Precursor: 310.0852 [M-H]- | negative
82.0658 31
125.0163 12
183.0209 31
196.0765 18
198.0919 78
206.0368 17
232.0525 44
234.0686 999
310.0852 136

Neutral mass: 311.0924. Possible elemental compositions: C15H18ClNO4 (+0.1 ppm), C19H12F3N (+0.9 ppm), C16H13N3O4 (+6.0 ppm), C13H15ClFN5O (-7.8 ppm), C13H17ClF3NO2 (+8.0 ppm); 46 CHNOPSFCl formulas within 10 ppm. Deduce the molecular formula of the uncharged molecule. C15H18ClNO4. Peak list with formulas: 234.0686 C13H13ClNO-, 232.0525 C13H11ClNO-, 198.0919 C13H12NO-, 82.0658 C5H8N-. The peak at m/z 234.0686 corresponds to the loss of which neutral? C2H4O3. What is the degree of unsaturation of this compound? 7. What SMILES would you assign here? COCC1(C(=O)O)CCCN1C(=O)c1ccc(C)c(Cl)c1. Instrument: Bruker timsTOF Pro 2. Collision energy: stepped 20/40/60 eV. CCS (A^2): 170.5.
